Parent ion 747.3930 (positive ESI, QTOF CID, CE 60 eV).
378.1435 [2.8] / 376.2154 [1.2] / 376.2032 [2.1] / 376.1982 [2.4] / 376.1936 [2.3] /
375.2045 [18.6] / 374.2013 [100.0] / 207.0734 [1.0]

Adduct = [2M+H]+
Neutral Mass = 373.1936
Formula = C19H27N5OS
